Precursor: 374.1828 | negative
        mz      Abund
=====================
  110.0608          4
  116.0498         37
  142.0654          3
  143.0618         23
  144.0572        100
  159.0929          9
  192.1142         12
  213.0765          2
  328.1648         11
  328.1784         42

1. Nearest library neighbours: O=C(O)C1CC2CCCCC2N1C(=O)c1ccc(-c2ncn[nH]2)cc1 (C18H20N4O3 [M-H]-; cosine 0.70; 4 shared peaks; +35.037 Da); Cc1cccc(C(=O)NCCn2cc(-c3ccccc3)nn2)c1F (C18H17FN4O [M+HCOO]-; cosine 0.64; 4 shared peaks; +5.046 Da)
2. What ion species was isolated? [M+HCOO]-
3. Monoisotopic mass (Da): 329.1852
4. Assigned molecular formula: C17H23N5O2
5. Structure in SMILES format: CC(NC(=O)NCC1(C)CCCO1)c1ccc(-n2ccnn2)cc1
6. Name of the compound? 3-[(2-methyloxolan-2-yl)methyl]-1-{1-[4-(1H-1,2,3-triazol-1-yl)phenyl]ethyl}urea
7. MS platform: Bruker timsTOF Pro 2
8. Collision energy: 40 eV
9. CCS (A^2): 265.4
